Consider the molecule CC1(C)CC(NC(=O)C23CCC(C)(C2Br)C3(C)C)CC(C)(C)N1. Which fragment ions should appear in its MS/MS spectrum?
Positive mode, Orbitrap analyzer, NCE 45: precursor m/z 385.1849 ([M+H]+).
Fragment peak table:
MAJOR, over 30% at m/z 58.0651, 123.1167, 229.0224, 312.0959.
MODERATE, 5 to 30% at m/z 57.0698, 81.0698, 84.0807, 121.1011, 149.0961, 150.1039, 166.1227, 201.0275, 232.1699, 246.0491, 368.1581, 385.1846.
